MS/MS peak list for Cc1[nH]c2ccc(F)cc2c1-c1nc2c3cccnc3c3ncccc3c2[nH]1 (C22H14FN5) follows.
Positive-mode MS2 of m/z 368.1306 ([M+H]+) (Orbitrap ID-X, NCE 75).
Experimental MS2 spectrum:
Dominant:
167.0604, 221.0823 [C13H9N4+], 233.0823, 352.0990 [C21H11FN5+], 353.1067 [C21H12FN5+]
Intermediate:
148.0556 [C9H7FN+], 193.0634, 194.0712, 205.0634, 220.0745 [C13H8N4+], 326.0956, 366.1144, 368.1306 [C22H15FN5+]
Minor:
147.0479 [C9H6FN+], 258.0782, 327.1047
